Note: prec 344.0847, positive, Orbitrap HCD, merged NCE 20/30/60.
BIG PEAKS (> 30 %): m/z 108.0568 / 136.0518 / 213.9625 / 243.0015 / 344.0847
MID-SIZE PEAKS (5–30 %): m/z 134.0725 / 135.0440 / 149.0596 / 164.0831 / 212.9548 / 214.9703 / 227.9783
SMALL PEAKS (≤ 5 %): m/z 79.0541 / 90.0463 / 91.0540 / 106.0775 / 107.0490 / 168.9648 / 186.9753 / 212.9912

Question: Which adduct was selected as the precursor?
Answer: [M+H]+
Question: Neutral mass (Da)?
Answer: 343.0783
Question: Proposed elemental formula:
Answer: C15H22BrNO3
Question: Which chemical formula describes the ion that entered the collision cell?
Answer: C15H23BrNO3+
Question: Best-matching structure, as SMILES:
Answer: CCOc1c(CNCC2CCCO2)cc(Br)cc1OC
